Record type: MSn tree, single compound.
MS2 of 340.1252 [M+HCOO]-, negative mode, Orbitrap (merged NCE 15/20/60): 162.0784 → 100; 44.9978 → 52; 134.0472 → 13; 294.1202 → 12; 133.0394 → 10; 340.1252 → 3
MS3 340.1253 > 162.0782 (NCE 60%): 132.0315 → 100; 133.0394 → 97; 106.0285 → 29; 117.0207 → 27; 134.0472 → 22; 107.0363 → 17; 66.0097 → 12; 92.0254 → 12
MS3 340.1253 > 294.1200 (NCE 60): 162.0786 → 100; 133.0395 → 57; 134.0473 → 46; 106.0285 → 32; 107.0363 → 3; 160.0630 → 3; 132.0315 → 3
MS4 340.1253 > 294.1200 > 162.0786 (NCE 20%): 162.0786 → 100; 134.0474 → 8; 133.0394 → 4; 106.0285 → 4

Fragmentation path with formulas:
C13H18N5O6- -(C6H10O6)-> C7H8N5-
C13H18N5O6- -(CH2O2)-> C12H16N5O4- -(C5H8O4)-> C7H8N5-
Q: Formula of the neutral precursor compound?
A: C12H17N5O4
Q: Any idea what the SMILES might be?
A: CCNc1ncnc2c1ncn2C1OC(CO)C(O)C1O
Q: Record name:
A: n6-ethyladenosine
